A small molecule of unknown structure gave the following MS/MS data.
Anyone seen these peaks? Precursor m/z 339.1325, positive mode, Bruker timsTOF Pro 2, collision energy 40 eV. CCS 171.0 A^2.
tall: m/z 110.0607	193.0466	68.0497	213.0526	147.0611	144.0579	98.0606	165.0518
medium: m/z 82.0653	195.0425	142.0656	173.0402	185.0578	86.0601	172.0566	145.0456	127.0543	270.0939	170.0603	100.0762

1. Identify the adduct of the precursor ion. [M+H]+
2. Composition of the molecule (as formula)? C17H17F3N2O2
3. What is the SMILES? Cc1noc(C)c1CNC(=O)C1CC1c1ccccc1C(F)(F)F
4. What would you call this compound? N-[(3,5-dimethyl-1,2-oxazol-4-yl)methyl]-2-[2-(trifluoromethyl)phenyl]cyclopropane-1-carboxamide
